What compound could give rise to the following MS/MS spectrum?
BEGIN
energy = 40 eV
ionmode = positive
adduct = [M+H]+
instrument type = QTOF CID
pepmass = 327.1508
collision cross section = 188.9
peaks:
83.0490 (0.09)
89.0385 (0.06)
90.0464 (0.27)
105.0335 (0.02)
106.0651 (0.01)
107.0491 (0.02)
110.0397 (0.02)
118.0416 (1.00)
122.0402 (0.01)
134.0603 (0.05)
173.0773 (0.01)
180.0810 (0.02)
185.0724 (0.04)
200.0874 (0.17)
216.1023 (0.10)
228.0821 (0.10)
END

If [M+H]+ is correct, the neutral compound is 327.1508 - 1.0073 = 326.1435 Da.
Got 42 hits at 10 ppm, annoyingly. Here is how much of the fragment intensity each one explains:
C19H19FN2O2 +1.4 ppm, 100%
C12H16F2N8O +6.2 ppm, 100%
C14H22N4O3S +6.9 ppm, 97%
While C19H19FN2O2 and C12H16F2N8O explain an equal share of the peaks, the assignment goes to C19H19FN2O2 (+1.4 ppm, RDBE 11).
Product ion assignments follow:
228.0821 C14H11FNO+, loss of C5H9NO
216.1023 C13H14NO2+, loss of C6H6FN
200.0874 C13H11FN+, loss of C6H9NO2
134.0603 C8H8NO+, loss of C11H12FNO
118.0416 C8H6O+, loss of C11H14FN2O
90.0464 C7H6+, loss of C12H14FN2O2
89.0385 C7H5+, loss of C12H15FN2O2
83.0490 C5H7O+, loss of C14H13FN2O
Annotated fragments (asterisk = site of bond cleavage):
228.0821 *Cc1ccc(C(=O)Nc2ccc(F)cc2)cc1
216.1023 *C(=O)c1ccc(CNC(=O)C2CC2C)cc1
118.0416 *Cc1ccc(C(*)=O)cc1
90.0464 *Cc1ccc(*)cc1
Answer: C19H19FN2O2, CC1CC1C(=O)NCc1ccc(C(=O)Nc2ccc(F)cc2)cc1
